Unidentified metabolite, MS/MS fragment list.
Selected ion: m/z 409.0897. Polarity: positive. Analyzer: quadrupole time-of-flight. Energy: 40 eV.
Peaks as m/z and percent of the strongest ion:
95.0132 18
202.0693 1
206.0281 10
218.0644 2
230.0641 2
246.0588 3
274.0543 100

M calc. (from [M+H]+): 409.0897 - 1.0073 = 408.0824 Da
Tolerance 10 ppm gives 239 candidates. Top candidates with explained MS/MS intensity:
C16H12ClF3N8 -0.3 ppm, 100%
C19H16N6OS2 -0.7 ppm, 100%
C14H8F4N10O +1.4 ppm, 100%
C18H12N6O6 +1.4 ppm, 100%
C18H20N2O5S2 +2.6 ppm, 100%
The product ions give C18H20N2O5S2 and C18H12N6O6 the same support; formula: C18H20N2O5S2 (+2.6 ppm, RDBE 10).
Going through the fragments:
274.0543 C14H12NO3S+, loss of C4H9NO2S
206.0281 C10H8NO2S+, loss of C8H13NO3S
95.0132 C5H3O2+, loss of C13H18N2O3S2
Proposed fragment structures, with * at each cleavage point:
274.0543 *C(=O)c1c(NC(=O)c2ccco2)sc2c1CCCC2
206.0281 *C(=O)Nc1sc2c(c1C(*)=O)CCCC2
95.0132 *C(=O)c1ccco1
Final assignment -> N-{3-[(1,1-dioxo-1lambda6-thiolan-3-yl)carbamoyl]-4,5,6,7-tetrahydro-1-benzothiophen-2-yl}furan-2-carboxamide, C18H20N2O5S2, O=C(Nc1sc2c(c1C(=O)NC1CCS(=O)(=O)C1)CCCC2)c1ccco1
